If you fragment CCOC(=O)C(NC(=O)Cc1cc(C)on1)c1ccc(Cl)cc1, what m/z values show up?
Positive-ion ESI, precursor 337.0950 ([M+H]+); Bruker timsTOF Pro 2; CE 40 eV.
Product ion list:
[(77.039;6)[C6H5+] (96.045;16)[C5H6NO+] (113.016;14)[C6H6Cl+] (125.016;31)[C7H6Cl+] (140.027;100)[C7H7ClN+] (141.010;30)[C7H6ClO+] (142.018;5)[C7H7ClO+] (169.005;6)[C8H6ClO2+] (169.042;3)[C9H10ClO+]]
